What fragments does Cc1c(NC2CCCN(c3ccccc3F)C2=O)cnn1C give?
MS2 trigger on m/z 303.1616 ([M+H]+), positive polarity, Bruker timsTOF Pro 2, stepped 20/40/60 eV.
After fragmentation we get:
84.069, 6
109.077, 5
110.073, 5
111.080, 17
122.041, 7
122.073, 6
133.076, 6
164.104, 100
165.091, 5
285.151, 6
303.162, 55
Ion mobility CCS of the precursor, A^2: 173.7
